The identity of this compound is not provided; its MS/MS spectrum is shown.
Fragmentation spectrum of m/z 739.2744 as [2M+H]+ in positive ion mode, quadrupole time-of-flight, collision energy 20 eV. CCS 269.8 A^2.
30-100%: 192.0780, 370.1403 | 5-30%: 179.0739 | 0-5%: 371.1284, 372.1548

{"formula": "C19H19N3O5", "groups": "carboxylic acid, amide, methoxy, benzene ring, imidazole", "name": "3-(4-methoxyphenyl)-3-[2-(2-oxo-2,3-dihydro-1H-1,3-benzodiazol-1-yl)acetamido]propanoic acid", "smiles": "COc1ccc(C(CC(=O)O)NC(=O)Cn2c(=O)[nH]c3ccccc32)cc1"}
